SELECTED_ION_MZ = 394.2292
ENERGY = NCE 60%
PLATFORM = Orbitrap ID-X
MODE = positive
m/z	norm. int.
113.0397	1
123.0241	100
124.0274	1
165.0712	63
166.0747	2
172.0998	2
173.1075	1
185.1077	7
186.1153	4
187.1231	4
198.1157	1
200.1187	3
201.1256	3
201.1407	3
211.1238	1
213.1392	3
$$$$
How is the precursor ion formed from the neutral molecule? [M+H]+. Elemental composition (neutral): C24H28FN3O. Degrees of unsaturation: 12. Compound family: Organic oxygen compounds > Organooxygen compounds > Carbonyl compounds. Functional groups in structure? ketone; tertiary amine; aniline nitrogen; benzene ring; piperidine; aryl fluoride. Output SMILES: CN1CCN2c3c(cccc31)C1CN(CCCC(=O)c3ccc(F)cc3)CCC12. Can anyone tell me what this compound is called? lumateperone.
